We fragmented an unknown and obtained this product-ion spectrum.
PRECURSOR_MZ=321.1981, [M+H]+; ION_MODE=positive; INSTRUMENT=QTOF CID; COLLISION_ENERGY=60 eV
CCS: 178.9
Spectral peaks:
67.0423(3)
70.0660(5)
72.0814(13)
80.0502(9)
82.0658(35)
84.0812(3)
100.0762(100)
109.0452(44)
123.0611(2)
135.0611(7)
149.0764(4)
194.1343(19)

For [M+H]+ the neutral molecule weighs 321.1981 - 1.0073 = 320.1908.
Of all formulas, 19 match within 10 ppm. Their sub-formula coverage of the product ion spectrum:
C18H25FN2O2 +2.6 ppm, 100%
C11H22F2N8O +7.4 ppm, 95%
C13H28N4O3S +8.2 ppm, 76%
best_formula=C18H25FN2O2 ppm_error=+2.6 rdbe=7
What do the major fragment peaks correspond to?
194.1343 C12H17FN+, loss of C6H9NO2
149.0764 C10H10F+, loss of C8H16N2O2
135.0611 C9H8F+, loss of C9H18N2O2
109.0452 C7H6F+, loss of C11H20N2O2; fluorobenzyl
100.0762 C5H10NO+, loss of C13H16FNO
82.0658 C5H8N+, loss of C13H18FNO2
72.0814 C4H10N+, loss of C14H16FNO2
70.0660 C4H8N+, loss of C14H18FNO2
Substructure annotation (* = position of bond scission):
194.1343 *N1CCC(Cc2ccccc2F)CC1
109.0452 *Cc1ccccc1F
100.0762 *C1NCCOC1C
82.0658 *C1CCN(*)CC1
Confirmed: CC1OCCNC1C(=O)N1CCC(Cc2ccccc2F)CC1 (C18H25FN2O2).
